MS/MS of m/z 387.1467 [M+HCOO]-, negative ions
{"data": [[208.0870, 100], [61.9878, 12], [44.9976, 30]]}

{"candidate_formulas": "C21H18N4O (+1.3 ppm), C11H27N4O4PS (-1.7 ppm), C18H19FN4O2 (-2.1 ppm), C11H16F2N10O (+2.4 ppm), C13H22F4N4S (-4.8 ppm); 30 CHNOPSFCl formulas within 5 ppm", "formula": "C21H18N4O", "precursor_ion": "C22H19N4O3-", "name": "1-BENZYL-3-{2-PHENYLIMIDAZO[1,2-A]PYRIDIN-3-YL}UREA", "smiles": "O=C(NCc1ccccc1)Nc1c(-c2ccccc2)nc2ccccn12", "instrument": "Orbitrap ID-X", "collision_energy": "NCE 60%"}
